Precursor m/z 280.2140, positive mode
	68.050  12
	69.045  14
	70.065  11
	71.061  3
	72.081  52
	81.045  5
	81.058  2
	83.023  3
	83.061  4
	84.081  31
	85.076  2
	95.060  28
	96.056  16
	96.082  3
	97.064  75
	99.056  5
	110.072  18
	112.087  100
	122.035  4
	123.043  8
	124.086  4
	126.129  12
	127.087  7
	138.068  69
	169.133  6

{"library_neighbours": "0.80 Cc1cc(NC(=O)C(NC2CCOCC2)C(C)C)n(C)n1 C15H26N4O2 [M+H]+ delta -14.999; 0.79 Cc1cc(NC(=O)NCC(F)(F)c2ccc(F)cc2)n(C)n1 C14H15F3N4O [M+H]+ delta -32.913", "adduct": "[M+H]+", "neutral_mass": "279.2059", "formula": "C14H25N5O", "groups": "tertiary amine; urea; pyrrolidine; pyrazole", "smiles": "CCC(CNC(=O)Nc1cc(C)nn1C)N1CCCC1", "instrument": "Bruker timsTOF Pro 2", "collision_energy": "60 eV", "ccs": "169.5"}
